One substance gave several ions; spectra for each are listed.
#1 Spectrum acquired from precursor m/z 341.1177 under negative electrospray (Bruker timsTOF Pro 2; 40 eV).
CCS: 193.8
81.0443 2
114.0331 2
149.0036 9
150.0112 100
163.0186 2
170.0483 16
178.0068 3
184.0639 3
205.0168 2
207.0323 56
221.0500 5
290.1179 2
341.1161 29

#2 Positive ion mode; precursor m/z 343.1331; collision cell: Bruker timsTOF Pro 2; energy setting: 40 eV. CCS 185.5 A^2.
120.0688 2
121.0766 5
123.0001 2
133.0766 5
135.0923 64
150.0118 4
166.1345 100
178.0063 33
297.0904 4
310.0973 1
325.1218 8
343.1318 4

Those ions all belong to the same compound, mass 342.1250 from 341.1177 as [M-H]-; 342.1258 from 343.1331 as [M+H]+.
1. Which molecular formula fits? C18H19ClN4O
2. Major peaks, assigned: from the [M-H]- precursor, 221.0500 C11H10ClN2O-; 207.0323 C10H8ClN2O-; 178.0068 C9H5ClNO-; 150.0112 C8H5ClN-; 149.0036 C8H4ClN-
3. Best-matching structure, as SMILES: CN(CC1CCn2ccnc2C1)C(=O)c1cc2ccc(Cl)cc2[nH]1
